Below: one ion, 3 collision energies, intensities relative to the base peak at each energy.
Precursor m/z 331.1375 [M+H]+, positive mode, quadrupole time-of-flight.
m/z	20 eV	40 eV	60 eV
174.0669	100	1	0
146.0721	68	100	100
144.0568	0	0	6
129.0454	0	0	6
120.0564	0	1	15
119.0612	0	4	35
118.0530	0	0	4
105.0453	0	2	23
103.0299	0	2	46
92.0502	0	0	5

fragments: 174.0669 C9H8N3O+, 105.0453 C6H5N2+
formula: C17H16F2N4O
smiles: CN(CC(=O)NCCc1cc(F)cc(F)c1)c1ccc(C#N)cn1
name: 2-[(5-cyanopyridin-2-yl)(methyl)amino]-N-[2-(3,5-difluorophenyl)ethyl]acetamide
